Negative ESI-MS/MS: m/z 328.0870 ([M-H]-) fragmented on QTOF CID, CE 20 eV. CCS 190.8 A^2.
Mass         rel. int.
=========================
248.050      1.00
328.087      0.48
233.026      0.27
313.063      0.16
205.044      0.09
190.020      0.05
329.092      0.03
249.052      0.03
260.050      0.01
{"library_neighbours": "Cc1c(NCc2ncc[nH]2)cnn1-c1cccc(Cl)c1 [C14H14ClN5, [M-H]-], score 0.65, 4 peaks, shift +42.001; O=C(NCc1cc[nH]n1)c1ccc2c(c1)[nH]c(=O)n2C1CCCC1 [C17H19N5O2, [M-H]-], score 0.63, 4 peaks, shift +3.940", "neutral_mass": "329.0946", "formula": "C15H15N5O2S", "fragments": "313.063 C14H11N5O2S-, 248.050 C11H10N3O2S-, 233.026 C10H7N3O2S-", "smiles": "c1sc(Nc2ccc(OC)cc2)nc1C(=O)NCc1ncc[nH]1", "name": "N-[(1H-imidazol-2-yl)methyl]-2-[(4-methoxyphenyl)amino]-1,3-thiazole-4-carboxamide"}
